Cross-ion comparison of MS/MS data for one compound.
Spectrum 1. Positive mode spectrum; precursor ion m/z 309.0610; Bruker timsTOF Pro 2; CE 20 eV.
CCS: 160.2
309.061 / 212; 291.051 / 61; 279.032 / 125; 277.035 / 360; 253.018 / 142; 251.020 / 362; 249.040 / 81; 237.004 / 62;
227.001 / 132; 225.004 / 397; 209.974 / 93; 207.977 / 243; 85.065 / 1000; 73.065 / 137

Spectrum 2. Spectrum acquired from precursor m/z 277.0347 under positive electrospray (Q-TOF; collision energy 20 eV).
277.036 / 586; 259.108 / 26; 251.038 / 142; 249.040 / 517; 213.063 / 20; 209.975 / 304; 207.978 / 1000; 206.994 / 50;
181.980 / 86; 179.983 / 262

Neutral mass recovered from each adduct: 308.0537 from 309.0610 as [M+H]+; 308.0536 from 277.0347 as [M+H-CH3OH]+.
FORMULA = C12H12ClF3N2O2
FRAGMENTS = from the [M+H-CH3OH]+ precursor, 249.040 C10H9ClF3N2+, 207.978 C7H2ClF3NO+, 206.994 C7H3ClF3N2+, 179.983 C6H2ClF3N+
SMILES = COC1(C)CC1NC(=O)c1ncc(C(F)(F)F)cc1Cl
